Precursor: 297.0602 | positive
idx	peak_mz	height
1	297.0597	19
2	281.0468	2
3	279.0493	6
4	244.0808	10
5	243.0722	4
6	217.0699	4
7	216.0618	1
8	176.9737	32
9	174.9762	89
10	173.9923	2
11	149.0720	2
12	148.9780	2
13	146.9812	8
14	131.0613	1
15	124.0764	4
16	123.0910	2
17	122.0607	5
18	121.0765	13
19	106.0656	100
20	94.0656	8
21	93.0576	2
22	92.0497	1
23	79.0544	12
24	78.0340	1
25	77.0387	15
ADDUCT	[M+H]+
CANDIDATE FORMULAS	C14H11ClF2N2O (+0.4 ppm), C8H17N4O2PS2 (-0.4 ppm), C8H14FN4O3PS (+7.1 ppm), C7H10F2N6O3S (+8.8 ppm); 59 CHNOPSFCl formulas within 10 ppm
FORMULA	C14H11ClF2N2O
RDBE	9
GROUPS	amide, benzene ring, pyridine, aryl fluoride, aryl chloride
SMILES	c1(F)cc(C(=O)NCc2ccc(C)nc2)c(Cl)cc1F
NAME	2-chloro-4,5-difluoro-N-[(6-methylpyridin-3-yl)methyl]benzamide
INSTRUMENT	Bruker timsTOF Pro 2
COLLISION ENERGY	40 eV
CCS	166.6
